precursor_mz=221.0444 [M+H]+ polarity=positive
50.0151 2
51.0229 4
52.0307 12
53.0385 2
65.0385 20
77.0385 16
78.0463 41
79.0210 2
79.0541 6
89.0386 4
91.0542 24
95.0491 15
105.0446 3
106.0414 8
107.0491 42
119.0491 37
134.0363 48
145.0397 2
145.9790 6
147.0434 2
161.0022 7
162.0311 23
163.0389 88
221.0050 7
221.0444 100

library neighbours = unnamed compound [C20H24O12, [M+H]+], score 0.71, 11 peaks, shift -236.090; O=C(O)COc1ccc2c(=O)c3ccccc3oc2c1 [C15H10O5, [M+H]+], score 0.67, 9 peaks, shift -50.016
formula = C11H8O5
class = Phenylpropanoids and polyketides / Coumarins and derivatives
smiles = O=C(O)COc1ccc2ccc(=O)oc2c1
instrument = Orbitrap ID-X, MSn scans merged into one pseudo-MS2
collision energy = NCE 20/40/45/60 merged
